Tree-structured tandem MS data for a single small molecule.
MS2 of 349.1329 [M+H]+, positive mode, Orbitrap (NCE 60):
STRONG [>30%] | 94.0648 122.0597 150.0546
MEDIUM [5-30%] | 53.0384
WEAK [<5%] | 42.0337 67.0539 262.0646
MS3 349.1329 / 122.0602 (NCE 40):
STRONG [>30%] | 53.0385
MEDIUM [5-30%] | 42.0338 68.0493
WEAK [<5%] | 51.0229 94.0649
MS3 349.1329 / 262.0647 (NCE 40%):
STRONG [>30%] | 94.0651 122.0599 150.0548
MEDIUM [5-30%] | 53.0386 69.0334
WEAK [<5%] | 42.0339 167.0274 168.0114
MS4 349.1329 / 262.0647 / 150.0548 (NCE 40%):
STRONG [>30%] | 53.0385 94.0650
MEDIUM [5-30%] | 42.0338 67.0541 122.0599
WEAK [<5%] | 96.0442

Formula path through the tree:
C16H21N4O3S+, minus C9H13N3O2S gives C7H8NO+
C16H21N4O3S+, minus C4H9NO gives C12H12N3O2S+, minus C4H4N2S gives C8H8NO2+
{"formula": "C16H20N4O3S", "smiles": "Cc1nc(C2CC2)oc1C(=O)Nc1nc(CN2CCOCC2)cs1"}
